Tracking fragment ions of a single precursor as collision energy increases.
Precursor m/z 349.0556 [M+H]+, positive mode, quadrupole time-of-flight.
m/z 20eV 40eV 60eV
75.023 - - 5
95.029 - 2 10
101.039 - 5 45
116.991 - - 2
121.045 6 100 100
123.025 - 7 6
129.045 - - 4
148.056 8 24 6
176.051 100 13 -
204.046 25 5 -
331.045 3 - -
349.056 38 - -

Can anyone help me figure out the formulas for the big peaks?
204.046 C11H7FNO2+; 148.056 C9H7FN+
Write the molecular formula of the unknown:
C17H11ClF2N2O2
Resolved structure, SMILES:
c1cc(F)ccc1-c1nc(CC(=O)Nc2cc(F)ccc2Cl)co1
